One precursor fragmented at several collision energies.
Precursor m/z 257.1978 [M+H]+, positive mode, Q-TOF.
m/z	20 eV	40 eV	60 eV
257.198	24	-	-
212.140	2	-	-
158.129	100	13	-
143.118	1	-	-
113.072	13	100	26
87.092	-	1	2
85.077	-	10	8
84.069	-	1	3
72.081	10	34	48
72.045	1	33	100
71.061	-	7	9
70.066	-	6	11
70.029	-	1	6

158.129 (C7H16N3O+) is most intense at low collision energy but is overtaken by 72.045 (C3H6NO+) at high collision energy.
1. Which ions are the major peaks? 158.129 C7H16N3O+; 113.072 C5H9N2O+; 85.077 C4H9N2+; 72.081 C4H10N+; 72.045 C3H6NO+; 70.066 C4H8N+
2. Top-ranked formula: C12H24N4O2
3. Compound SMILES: CC(C)C(N)C(=O)N1CCN(C(=O)N(C)C)CC1
